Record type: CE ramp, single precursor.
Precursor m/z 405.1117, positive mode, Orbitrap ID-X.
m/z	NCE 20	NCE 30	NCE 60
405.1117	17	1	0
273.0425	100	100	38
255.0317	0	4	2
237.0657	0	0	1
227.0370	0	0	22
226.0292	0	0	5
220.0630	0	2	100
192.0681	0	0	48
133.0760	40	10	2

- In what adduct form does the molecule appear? [M+H]+
- Identify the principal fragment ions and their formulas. 227.0370 C13H8ClN2+; 192.0681 C13H8N2+; 133.0760 C8H9N2+
- Identify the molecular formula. C22H17ClN4O2
- Structure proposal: CC(=O)Nc1ccc(NC(=O)c2nc3ccccn3c2-c2ccc(Cl)cc2)cc1
- State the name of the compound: 3-(4-CHLOROPHENYL)-N-(4-ACETAMIDOPHENYL)IMIDAZO[1,2-A]PYRIDINE-2-CARBOXAMIDE
